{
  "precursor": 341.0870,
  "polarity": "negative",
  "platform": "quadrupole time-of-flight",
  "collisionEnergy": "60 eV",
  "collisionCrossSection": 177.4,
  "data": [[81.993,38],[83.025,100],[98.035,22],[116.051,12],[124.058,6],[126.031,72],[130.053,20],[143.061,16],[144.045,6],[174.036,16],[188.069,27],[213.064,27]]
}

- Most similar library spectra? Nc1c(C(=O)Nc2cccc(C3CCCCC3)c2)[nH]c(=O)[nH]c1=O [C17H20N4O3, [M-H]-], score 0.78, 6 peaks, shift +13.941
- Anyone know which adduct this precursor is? [M-H]-
- Chemical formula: C14H13F3N4O3
- Which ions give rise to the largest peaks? 188.069 C9H9F3N-; 174.036 C10H5FNO-; 144.045 C9H6NO-; 126.031 C4H4N3O2-; 98.035 C3H4N3O-; 83.025 C3H3N2O-
- Structure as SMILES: Nc1c(C(=O)Nc2ccc(CCC(F)(F)F)cc2)[nH]c(=O)[nH]c1=O
